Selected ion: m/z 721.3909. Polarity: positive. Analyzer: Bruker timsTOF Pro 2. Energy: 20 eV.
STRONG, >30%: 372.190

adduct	[2M+Na]+
formula	C18H27N3O4
